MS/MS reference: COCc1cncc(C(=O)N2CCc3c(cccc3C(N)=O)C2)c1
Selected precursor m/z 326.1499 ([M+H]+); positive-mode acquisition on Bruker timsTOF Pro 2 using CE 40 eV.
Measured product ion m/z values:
Strong, above 30% of base peak at m/z 92.050	119.049	120.045	122.060	150.055	152.071.
Medium, 5-30% at m/z 91.055	161.060.
CCS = 178.6
